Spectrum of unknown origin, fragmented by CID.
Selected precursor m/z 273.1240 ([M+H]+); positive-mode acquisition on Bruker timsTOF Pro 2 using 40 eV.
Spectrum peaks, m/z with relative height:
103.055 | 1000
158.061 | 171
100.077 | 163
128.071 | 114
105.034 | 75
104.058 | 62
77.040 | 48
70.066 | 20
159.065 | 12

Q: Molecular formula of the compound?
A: C15H16N2O3
Q: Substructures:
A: carboxylic acid, tertiary amine, benzene ring, pyrrolidine
Q: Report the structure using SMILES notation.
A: O=C(O)C1CCCN1Cc1ncc(-c2ccccc2)o1
